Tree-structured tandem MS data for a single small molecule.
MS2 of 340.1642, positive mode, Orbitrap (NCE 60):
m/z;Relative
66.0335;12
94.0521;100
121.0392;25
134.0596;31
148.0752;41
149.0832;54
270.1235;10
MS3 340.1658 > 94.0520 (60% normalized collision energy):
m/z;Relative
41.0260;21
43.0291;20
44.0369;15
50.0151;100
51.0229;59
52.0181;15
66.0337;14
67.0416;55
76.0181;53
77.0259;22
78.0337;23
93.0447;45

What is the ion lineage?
C19H22N3O3+ -(C14H16NO3)-> C5H6N2+
Question: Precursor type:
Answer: [M+H]+
Question: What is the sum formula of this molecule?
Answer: C19H21N3O3
Question: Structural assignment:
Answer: COc1ccc2c(c1)CCN2C(=O)c1ccnc(NC(=O)C(C)C)c1
